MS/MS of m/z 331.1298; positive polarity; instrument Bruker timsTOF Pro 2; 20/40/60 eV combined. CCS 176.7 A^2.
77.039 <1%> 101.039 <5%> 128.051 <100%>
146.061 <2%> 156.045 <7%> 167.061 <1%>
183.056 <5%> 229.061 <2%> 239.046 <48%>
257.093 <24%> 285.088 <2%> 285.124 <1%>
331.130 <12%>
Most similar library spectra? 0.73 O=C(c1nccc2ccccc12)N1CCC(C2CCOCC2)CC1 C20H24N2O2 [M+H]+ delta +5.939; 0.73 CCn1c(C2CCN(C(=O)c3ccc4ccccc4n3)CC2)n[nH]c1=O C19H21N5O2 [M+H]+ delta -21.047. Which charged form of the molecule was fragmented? [M+H]+. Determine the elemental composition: C17H18N2O5. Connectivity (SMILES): CCOC(=O)C(NC(=O)c1nccc2ccccc12)C(=O)OCC.
